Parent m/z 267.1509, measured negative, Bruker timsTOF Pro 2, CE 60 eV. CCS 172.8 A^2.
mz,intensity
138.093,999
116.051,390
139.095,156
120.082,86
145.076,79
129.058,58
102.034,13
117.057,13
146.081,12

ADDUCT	[M-H]-
FORMULA	C17H20N2O
NAME	N-[(1H-indol-2-yl)methyl]bicyclo[2.2.1]heptane-2-carboxamide
SMILES	O=C(NCc1cc2ccccc2[nH]1)C1CC2CCC1C2
